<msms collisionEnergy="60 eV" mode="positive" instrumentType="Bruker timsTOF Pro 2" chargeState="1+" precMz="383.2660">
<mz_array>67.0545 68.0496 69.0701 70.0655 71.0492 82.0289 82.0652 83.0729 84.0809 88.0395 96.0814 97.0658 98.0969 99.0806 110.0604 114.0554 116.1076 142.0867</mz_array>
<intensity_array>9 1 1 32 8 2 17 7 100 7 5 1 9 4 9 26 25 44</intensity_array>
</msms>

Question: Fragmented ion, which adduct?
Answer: [M+H]+
Question: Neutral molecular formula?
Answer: C19H34N4O4
Question: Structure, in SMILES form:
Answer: COC1CCN(C(=O)NCC2(NC(=O)N3CCC(OC)CC3)CCC2)CC1
